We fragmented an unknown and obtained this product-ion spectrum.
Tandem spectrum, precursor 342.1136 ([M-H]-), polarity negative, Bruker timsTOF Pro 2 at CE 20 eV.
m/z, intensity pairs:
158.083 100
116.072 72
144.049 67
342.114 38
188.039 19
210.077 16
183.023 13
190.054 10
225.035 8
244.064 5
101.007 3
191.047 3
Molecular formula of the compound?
C14H21N3O5S
Structural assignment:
Cc1cc(NC(=O)C(C)SCC(=O)NC(C(=O)O)C(C)C)no1
